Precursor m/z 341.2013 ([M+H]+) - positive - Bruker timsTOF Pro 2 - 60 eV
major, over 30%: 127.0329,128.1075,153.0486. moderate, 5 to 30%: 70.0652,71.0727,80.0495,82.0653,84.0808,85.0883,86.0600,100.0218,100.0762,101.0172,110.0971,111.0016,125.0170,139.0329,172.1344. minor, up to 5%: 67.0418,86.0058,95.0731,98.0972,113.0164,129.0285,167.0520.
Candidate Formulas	C11H23F3N8O (-2.0 ppm), C16H28N4O2S (+2.1 ppm), C13H32N4O2S2 (-7.8 ppm), C19H30FO2P (-8.0 ppm); 34 CHNOPSFCl formulas within 10 ppm
Formula	C16H28N4O2S
Smiles	CC1CN(CC(O)CN2CCN(c3nccs3)CC2)CC(C)O1
